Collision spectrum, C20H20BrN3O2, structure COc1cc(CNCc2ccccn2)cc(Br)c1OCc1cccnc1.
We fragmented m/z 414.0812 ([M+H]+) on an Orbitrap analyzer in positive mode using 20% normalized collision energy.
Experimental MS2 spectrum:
92.0493	100	C6H6N+
212.9545	3	C8H6BrO2+
273.9861	3	C13H9BrNO+
305.0283	6	C14H14BrN2O+
306.0123	79	C14H13BrNO2+
414.0809	5	C20H21BrN3O2+
